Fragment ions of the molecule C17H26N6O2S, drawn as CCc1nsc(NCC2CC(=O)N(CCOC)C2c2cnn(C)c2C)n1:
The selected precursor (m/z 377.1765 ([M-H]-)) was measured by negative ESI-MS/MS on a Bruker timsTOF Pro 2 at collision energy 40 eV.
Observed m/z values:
peakList = [
    (135.093, 22, "C8H11N2-"),
    (236.140, 7, "C12H18N3O2-"),
    (290.164, 100)
]
